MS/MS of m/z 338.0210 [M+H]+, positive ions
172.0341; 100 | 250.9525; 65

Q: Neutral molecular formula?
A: C15H16BrNOS
Q: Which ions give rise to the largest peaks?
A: 250.9525 C11H8BrS+; 172.0341 C11H8S+
Q: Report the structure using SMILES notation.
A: c1ccccc1-c1sc(Br)cc1CN1CCOCC1
Q: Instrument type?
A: Orbitrap ID-X
Q: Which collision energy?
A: NCE 30%
